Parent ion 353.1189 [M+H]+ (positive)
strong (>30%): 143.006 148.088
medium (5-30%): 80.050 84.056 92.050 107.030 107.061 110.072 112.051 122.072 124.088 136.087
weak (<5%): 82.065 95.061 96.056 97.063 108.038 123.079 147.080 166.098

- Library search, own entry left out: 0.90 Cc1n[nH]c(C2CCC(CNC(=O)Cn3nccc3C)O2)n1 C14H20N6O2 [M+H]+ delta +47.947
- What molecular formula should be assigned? C16H18ClFN4O2
- Note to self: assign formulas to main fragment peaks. 143.006 C7H5ClF+, 122.072 C6H8N3+, 80.050 C5H6N+
- Suggested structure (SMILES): C(=O)(Cc1ccc(F)cc1Cl)NCC1CCC(c2nc(C)n[nH]2)O1
- Instrument: Bruker timsTOF Pro 2
- CE: 60 eV
- Collision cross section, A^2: 179.4
